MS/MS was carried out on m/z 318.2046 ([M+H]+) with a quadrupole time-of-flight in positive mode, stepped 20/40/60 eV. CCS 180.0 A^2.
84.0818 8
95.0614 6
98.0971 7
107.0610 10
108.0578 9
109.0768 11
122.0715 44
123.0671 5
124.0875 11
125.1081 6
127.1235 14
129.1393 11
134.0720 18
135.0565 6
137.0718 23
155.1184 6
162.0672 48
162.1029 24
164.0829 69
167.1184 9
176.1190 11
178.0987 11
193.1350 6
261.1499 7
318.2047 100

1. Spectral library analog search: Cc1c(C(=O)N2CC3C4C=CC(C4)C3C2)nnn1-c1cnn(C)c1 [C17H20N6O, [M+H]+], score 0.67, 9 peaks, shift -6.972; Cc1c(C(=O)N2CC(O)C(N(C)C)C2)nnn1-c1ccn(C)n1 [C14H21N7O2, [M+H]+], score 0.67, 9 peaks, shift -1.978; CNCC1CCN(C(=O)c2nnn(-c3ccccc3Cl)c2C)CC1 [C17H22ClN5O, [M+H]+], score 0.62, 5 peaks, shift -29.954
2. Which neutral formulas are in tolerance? C15H23N7O (+2.9 ppm), C10H23F4N7 (+7.0 ppm), C14H27N3O5 (+7.1 ppm); 16 CHNOPSFCl formulas within 10 ppm
3. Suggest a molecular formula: C15H23N7O
4. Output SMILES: CCN1CCN(C(=O)c2nnn(-c3cnn(C)c3)c2C)C(C)C1
5. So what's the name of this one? 4-ethyl-2-methyl-1-[5-methyl-1-(1-methyl-1H-pyrazol-4-yl)-1H-1,2,3-triazole-4-carbonyl]piperazine
